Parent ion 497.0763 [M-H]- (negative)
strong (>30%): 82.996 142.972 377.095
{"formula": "C25H23ClN2O3S2", "fragments": "142.972 C6H4ClS-; 82.996 C4H3S-", "rdbe": "15", "groups": "lactam, aniline nitrogen, thioether, benzene ring, morpholine, thiophene, aryl chloride", "smiles": "O=C1NC(c2ccc(N3CCOCC3)cc2)(c2ccsc2)CC(O)=C1Sc1ccccc1Cl", "name": "GNE-140", "instrument": "Orbitrap ID-X", "collision_energy": "NCE 60"}
